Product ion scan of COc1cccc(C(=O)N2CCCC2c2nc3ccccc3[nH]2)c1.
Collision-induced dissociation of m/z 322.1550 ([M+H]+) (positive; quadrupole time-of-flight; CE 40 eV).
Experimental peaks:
# peak_mz;I;ion
77.0386;108;C6H5+
92.0259;43;
107.0495;304;C7H7O+
119.0608;60;C7H7N2+
135.0447;952;C8H7O2+
156.0689;178;C10H8N2+
171.0924;999;C11H11N2+
221.1487;44;
CCS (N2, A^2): 180.8
